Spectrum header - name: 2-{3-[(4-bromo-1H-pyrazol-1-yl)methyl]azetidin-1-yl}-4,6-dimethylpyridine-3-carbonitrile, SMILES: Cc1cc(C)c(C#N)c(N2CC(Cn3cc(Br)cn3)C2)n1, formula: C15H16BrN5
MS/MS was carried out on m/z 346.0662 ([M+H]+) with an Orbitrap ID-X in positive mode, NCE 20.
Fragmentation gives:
160.0868: 7
198.9865: 7
200.1181: 22
346.0657: 100
